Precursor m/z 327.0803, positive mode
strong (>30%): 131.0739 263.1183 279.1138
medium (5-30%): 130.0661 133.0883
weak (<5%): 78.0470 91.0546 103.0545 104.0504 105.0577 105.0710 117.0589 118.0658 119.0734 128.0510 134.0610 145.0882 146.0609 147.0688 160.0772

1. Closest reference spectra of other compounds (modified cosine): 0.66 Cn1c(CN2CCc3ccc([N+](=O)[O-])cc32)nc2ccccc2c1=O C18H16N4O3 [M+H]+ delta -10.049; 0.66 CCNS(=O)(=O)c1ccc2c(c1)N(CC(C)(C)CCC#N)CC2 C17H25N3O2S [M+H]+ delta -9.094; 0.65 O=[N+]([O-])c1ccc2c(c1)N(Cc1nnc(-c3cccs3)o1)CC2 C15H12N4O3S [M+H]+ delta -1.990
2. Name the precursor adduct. [M+H-NH3]+
3. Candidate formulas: C17H17N3O3S (+1.5 ppm), C15H19FNO5P (+3.2 ppm), C13H16F2N5O2P (-4.1 ppm), C12H17F4N3O2S (+5.3 ppm); 78 CHNOPSFCl formulas within 10 ppm
4. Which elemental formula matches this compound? C17H17N3O3S
5. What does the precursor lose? O2S (sulfur dioxide) to 263.1183
6. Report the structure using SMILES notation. N#Cc1cccc(OCCN2CCc3cc(S(N)(=O)=O)ccc32)c1
7. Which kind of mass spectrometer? Bruker timsTOF Pro 2
8. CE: stepped 20/40/60 eV
9. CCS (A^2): 169.3
